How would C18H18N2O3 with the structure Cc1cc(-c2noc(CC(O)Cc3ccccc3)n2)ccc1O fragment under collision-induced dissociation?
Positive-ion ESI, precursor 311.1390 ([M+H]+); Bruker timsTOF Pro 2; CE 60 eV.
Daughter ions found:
77.039	65	C6H5+
79.055	20	C6H7+
91.055	56	C7H7+
103.055	100	C8H7+
115.055	99	C9H7+
117.070	70	C9H9+
149.072	21	C8H9N2O+
